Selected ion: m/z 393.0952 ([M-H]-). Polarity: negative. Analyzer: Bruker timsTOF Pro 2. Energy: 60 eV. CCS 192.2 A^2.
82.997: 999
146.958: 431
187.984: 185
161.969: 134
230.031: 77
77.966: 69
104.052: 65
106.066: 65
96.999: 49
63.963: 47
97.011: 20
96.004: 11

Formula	C18H22N2O4S2
Smiles	COCc1ccc(NC(=O)C2CCCN(S(=O)(=O)c3cccs3)C2)cc1
Name	N-[4-(methoxymethyl)phenyl]-1-(thiophene-2-sulfonyl)piperidine-3-carboxamide
